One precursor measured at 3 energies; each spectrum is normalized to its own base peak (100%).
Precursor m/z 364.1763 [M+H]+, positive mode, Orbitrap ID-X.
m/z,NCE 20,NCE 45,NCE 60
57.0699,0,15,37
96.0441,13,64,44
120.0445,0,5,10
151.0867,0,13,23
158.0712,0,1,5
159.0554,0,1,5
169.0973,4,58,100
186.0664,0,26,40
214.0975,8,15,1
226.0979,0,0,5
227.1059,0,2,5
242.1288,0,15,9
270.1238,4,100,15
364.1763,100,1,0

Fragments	270.1238 C15H16N3O2+; 242.1288 C14H16N3O+; 214.0975 C12H12N3O+; 186.0664 C10H8N3O+; 151.0867 C8H11N2O+; 57.0699 C4H9+
Formula	C20H21N5O2
Smiles	N(C(=O)c1cccc(NC(=O)c2cc(C(C)(C)C)[nH]n2)c1)c1ccncc1
